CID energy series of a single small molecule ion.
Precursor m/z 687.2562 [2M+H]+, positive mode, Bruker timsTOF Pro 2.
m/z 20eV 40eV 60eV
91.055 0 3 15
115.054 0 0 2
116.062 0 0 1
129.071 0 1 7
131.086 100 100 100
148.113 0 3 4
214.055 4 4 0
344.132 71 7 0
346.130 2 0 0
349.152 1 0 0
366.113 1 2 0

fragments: 344.132 C19H22NO3S+; 131.086 C10H11+; 91.055 C7H7+
formula: C19H21NO3S
smiles: Cc1cccc(S(=O)(=O)CC(=O)NC(c2ccccc2)C2CC2)c1
